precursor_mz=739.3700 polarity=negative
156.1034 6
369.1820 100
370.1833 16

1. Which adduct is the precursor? [2M-H]-
2. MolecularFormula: C21H26N2O4
3. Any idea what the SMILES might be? O=C(O)CCC1CCCN(C(=O)CCCc2ncc(-c3ccccc3)o2)C1
4. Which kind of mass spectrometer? Bruker timsTOF Pro 2
5. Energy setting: 40 eV
6. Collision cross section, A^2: 265.4
